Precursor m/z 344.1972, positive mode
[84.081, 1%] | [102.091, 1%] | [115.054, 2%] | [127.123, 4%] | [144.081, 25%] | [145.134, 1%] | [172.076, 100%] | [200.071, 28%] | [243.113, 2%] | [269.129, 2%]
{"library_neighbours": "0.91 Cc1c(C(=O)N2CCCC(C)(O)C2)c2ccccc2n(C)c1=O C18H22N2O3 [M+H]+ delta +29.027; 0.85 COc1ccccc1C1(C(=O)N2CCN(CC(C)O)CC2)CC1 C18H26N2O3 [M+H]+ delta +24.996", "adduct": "[M+H]+", "formula": "C19H25N3O3", "rdbe": "9", "smiles": "Cc1c(C(=O)N2CCN(CC(C)O)CC2)c2ccccc2n(C)c1=O", "instrument": "Orbitrap ID-X", "collision_energy": "45% (normalized)"}
